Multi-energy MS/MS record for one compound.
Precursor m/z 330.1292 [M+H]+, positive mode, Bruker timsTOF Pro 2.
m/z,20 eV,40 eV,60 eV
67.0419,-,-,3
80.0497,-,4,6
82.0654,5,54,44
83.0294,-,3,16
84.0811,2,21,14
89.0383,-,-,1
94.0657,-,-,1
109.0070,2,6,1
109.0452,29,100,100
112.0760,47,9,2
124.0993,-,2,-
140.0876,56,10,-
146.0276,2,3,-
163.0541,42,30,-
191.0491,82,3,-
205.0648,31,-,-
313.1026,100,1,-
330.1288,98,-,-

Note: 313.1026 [C14H18FN2O3S+] is the top peak at low CE, replaced by 109.0452 [C7H6F+] once the energy is high.
1. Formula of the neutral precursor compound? C14H20FN3O3S
2. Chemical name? N-[(3-fluorophenyl)methyl]-N-methyl-1-sulfamoylpiperidine-4-carboxamide
3. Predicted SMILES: CN(Cc1cccc(F)c1)C(=O)C1CCN(S(N)(=O)=O)CC1
